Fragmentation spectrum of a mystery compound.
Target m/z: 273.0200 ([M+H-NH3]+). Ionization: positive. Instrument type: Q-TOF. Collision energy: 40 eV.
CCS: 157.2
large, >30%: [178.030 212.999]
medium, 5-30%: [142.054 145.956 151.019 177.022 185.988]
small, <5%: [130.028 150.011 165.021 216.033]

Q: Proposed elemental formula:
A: C11H13Cl2N3O2
Q: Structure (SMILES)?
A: COC1CC(C(N)=O)N(c2ncc(Cl)cc2Cl)C1
